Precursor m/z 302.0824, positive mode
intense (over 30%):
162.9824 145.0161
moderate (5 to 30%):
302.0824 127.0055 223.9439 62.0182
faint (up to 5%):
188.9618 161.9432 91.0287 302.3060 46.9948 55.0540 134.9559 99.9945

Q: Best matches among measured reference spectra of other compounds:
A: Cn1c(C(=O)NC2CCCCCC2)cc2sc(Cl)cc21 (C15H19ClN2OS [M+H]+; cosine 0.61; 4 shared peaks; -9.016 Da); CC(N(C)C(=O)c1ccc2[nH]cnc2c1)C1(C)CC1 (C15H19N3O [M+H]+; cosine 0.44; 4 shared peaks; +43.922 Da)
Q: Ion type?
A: [M+H]+
Q: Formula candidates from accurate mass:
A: C16H12FNO4 (+0.3 ppm), C8H14ClF2N5O3 (-0.7 ppm), C13H17Cl2N3O (+0.9 ppm), C12H17ClN3O2P (+1.4 ppm), C8H16FN3O6S (+2.5 ppm); 27 CHNOPSFCl formulas within 5 ppm
Q: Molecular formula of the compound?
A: C13H17Cl2N3O
Q: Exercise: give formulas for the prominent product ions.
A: 162.9824 C5H5Cl2N2+, 127.0055 C5H4ClN2+
Q: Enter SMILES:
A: Clc1cc(NC(=O)NC2CCCCCC2)cc(Cl)n1
Q: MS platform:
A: Orbitrap ID-X
Q: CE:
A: merged NCE 20/30/60
